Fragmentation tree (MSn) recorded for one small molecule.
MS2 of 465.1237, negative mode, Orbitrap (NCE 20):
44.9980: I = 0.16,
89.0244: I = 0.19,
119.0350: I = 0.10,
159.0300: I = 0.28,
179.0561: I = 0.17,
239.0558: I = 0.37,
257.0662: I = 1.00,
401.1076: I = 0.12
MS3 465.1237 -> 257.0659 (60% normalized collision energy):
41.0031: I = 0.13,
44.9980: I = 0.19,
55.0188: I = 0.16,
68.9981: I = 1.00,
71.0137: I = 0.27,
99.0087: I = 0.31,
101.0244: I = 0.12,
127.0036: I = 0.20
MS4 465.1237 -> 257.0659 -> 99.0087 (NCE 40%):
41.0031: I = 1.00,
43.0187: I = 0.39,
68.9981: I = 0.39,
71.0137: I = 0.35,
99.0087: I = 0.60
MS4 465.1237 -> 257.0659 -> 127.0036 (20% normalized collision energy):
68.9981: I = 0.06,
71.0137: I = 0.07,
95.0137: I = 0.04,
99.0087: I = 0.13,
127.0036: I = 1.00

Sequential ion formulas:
C18H25O14- -(C7H12O7)-> C11H13O7- -(C7H10O4)-> C4H3O3-
C18H25O14- -(C7H12O7)-> C11H13O7- -(C6H10O3)-> C5H3O4-
Note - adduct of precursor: [M+HCOO]-. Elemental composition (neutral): C17H24O12. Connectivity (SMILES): COC(=O)C1=COC(OC2OC(CO)C(O)C(O)C2O)C2C3(C)OC3C(O)C12O. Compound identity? Sesamoside. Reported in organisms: Sesamum angolense, Phlomoides tuberosa, Phlomoides rotata, Phlomoides younghushandii, among others.
